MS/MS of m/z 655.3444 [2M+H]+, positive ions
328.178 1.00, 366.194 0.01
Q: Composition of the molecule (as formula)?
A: C17H21N5O2
Q: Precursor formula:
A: C34H43N10O4+
Q: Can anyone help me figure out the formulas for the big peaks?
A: 328.178 C17H22N5O2+
Q: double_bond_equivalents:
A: 10
Q: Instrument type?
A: Bruker timsTOF Pro 2
Q: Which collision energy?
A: 20 eV
Q: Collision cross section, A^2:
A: 250.6
